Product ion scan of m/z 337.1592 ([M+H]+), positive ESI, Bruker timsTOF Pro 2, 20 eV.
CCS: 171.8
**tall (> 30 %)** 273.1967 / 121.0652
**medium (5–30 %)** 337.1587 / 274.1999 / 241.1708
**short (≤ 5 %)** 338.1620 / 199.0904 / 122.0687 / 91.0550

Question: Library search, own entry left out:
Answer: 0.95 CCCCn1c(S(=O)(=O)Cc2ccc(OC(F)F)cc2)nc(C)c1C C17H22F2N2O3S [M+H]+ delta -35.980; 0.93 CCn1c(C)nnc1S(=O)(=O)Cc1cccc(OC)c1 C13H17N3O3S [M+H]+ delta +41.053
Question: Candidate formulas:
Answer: C17H24N2O3S (+3.5 ppm), C12H25ClN6OS (+6.0 ppm), C8H23F2N6O4P (+9.7 ppm); 48 CHNOPSFCl formulas within 10 ppm
Question: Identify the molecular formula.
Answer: C17H24N2O3S
Question: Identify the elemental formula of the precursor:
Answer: C17H25N2O3S+
Question: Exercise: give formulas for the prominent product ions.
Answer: 121.0652 C8H9O+, 91.0550 C7H7+
Question: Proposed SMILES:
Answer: CCCCn1c(S(=O)(=O)Cc2ccccc2OC)nc(C)c1C
